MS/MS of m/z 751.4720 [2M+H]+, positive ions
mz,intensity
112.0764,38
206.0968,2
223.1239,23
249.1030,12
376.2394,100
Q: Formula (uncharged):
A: C21H30FN3O2
Q: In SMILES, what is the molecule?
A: CC1CCC(CNC(=O)N2CCC(C(=O)Nc3cccc(F)c3)CC2)CC1
Q: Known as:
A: N4-(3-fluorophenyl)-N1-[(4-methylcyclohexyl)methyl]piperidine-1,4-dicarboxamide
Q: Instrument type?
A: Bruker timsTOF Pro 2
Q: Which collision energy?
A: stepped 20/40/60 eV
Q: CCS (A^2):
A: 281.1
